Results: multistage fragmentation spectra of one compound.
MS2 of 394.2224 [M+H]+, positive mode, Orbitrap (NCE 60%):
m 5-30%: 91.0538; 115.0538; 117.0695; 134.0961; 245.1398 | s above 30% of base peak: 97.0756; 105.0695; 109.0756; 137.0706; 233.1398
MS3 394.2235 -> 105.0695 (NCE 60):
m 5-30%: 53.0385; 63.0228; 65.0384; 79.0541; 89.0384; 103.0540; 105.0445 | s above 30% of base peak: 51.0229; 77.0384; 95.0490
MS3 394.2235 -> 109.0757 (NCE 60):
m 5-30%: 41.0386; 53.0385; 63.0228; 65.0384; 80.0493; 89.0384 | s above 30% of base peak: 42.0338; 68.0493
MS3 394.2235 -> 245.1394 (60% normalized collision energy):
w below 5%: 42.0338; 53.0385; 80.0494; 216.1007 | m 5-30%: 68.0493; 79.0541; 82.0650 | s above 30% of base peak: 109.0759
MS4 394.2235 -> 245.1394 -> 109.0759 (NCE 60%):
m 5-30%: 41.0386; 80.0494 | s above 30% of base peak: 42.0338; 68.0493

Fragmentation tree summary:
C22H28N5O2+ -(C14H19N5O2)-> C8H9+
C22H28N5O2+ -(C16H19N3O2)-> C6H9N2+
C22H28N5O2+ -(C9H11NO)-> C13H17N4O+ -(C7H8N2O)-> C6H9N2+
Formula: C22H27N5O2
Smiles: CCCc1cc(=O)n(CC(=O)NCCc2ccccc2)c(-n2nc(C)cc2C)n1
